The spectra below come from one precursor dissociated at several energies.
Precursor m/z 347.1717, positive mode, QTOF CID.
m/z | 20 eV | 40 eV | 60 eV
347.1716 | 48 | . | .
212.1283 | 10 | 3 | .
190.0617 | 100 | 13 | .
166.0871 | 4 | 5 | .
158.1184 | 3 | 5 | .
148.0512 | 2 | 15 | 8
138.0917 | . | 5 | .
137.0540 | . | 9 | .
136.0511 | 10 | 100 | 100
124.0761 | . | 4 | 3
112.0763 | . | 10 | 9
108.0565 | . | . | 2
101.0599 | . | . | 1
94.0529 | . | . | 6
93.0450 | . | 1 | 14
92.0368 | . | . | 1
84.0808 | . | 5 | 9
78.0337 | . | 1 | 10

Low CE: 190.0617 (C9H8N3O2+) most intense. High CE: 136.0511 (C6H6N3O+) most intense.
{"adduct": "[M+H]+", "fragments": "190.0617 C9H8N3O2+; 148.0512 C7H6N3O+; 136.0511 C6H6N3O+", "formula": "C17H22N4O4", "smiles": "CCOC(=O)C1CCCN(C(=O)CCn2nc3ccccn3c2=O)C1", "name": "ethyl 1-(3-{3-oxo-2H,3H-[1,2,4]triazolo[4,3-a]pyridin-2-yl}propanoyl)piperidine-3-carboxylate"}
